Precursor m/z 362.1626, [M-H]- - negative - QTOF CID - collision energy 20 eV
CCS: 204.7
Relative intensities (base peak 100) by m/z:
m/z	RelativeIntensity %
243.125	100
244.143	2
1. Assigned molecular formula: C20H21N5O2
2. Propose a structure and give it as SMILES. O=C(Nc1ccc2[nH]ncc2c1)C1CCN(C(=O)Nc2ccccc2)CC1
